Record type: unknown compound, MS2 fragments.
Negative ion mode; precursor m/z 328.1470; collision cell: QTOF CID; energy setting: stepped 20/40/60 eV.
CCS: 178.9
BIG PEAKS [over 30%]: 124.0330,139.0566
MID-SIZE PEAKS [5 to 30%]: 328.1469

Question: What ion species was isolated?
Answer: [M-H]-
Question: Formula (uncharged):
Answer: C18H20FN3O2
Question: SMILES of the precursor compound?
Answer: COc1ccc(F)cc1CC(=O)NC1CCCc2nc(C)ncc21
